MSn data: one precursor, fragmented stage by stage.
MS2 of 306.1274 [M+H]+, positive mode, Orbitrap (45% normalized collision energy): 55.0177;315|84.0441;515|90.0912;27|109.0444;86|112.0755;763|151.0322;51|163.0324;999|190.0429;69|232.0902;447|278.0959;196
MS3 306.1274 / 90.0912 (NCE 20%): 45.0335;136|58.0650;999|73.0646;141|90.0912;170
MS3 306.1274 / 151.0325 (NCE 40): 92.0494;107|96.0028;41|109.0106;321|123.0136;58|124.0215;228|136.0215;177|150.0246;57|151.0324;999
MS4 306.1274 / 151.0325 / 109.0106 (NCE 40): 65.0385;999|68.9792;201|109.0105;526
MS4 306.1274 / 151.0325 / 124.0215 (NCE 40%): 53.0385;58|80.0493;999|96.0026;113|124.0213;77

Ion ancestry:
C15H20N3O2S+, minus C11H8N2OS gives C4H12NO+
C15H20N3O2S+, minus C8H13NO2 gives C7H7N2S+, minus CH2N2 gives C6H5S+
C15H20N3O2S+, minus C8H13NO2 gives C7H7N2S+, minus CHN gives C6H6NS+
FORMULA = C15H19N3O2S
SMILES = COCCCNC(=O)C1CN(c2nc3ccccc3s2)C1
